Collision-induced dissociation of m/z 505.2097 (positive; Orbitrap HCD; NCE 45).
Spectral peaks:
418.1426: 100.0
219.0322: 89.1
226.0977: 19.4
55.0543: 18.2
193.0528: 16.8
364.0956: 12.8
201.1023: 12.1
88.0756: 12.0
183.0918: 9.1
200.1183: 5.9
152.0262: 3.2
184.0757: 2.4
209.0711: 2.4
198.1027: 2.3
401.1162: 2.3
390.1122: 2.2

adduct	[M+H]+
formula	C27H29ClN6O2
neutral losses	C4H9NO (morpholine) to 418.1426
smiles	Cc1c(C(=O)Nc2ccc(N3CCC(N4CCOCC4)CC3)c(C#N)c2)cnn1-c1ccc(Cl)cc1
